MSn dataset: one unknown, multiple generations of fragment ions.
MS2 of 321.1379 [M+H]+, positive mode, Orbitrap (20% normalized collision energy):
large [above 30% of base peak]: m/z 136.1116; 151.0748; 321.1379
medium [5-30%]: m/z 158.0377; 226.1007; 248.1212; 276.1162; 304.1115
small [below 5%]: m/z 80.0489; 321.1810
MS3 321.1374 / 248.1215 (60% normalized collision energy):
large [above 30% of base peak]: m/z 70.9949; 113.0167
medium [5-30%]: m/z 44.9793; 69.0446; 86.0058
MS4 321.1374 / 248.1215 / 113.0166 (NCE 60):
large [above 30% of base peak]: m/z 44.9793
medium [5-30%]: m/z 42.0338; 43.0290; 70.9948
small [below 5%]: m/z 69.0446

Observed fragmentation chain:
C15H21N4O2S+, minus C2H3NO2 gives C13H18N3S+, minus C9H13N gives C4H5N2S+
Q: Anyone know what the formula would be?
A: C15H20N4O2S
Q: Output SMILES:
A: CC(C)CC(C(=O)Nc1nc(CC(N)=O)cs1)n1cccc1
